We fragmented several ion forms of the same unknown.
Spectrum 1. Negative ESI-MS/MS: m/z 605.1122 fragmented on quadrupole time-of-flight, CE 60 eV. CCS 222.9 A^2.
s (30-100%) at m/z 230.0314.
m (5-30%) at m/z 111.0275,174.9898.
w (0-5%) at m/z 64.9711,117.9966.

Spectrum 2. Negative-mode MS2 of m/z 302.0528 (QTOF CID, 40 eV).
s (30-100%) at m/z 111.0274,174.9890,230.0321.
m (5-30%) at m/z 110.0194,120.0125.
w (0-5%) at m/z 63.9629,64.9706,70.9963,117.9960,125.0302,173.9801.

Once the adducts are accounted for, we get 303.0597 from 605.1122 as [2M-H]-; 303.0601 from 302.0528 as [M-H]-.
1. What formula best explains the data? C12H17NO4S2
2. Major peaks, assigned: from the [2M-H]- precursor, 230.0314 C9H12NO2S2-, 174.9898 C6H7O2S2-, 111.0275 C6H7S-
3. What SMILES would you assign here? Cc1cc(C)c(S(=O)(=O)N(CCC(=O)O)C2CC2)s1
